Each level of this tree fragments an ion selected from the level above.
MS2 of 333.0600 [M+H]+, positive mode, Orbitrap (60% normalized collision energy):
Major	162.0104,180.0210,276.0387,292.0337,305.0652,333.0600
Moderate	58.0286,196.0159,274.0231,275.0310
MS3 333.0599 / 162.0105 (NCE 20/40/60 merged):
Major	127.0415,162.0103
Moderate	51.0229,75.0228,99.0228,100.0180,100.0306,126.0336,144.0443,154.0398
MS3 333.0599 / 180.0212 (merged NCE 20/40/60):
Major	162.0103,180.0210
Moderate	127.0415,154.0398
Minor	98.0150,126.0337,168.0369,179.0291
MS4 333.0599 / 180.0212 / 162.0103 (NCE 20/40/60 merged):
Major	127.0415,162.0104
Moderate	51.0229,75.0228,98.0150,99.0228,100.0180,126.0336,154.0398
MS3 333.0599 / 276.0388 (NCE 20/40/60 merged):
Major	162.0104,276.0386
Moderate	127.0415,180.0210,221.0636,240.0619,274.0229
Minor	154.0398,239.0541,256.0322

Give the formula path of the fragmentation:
C17H12ClF2N2O+, minus C8H7F2NO gives C9H5ClN+
C17H12ClF2N2O+, minus C2H3NO gives C15H9ClF2N+
Which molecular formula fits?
C17H11ClF2N2O
Translate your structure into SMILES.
CNC(=O)c1cc(-c2c(F)cccc2F)nc2ccc(Cl)cc12
